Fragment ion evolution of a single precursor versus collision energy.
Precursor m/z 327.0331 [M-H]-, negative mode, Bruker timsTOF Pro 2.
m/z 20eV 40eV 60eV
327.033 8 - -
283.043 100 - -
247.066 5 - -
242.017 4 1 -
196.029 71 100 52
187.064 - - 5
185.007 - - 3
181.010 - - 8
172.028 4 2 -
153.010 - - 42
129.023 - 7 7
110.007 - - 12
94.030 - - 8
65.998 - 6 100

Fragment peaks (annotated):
283.043 C11H12ClN4OS-; 110.007 C5H4NS-
Formula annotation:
C12H13ClN4O3S
Annotation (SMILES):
Clc1c(C(=O)NCCc2nc(C(=O)O)cs2)nn(C)c1C
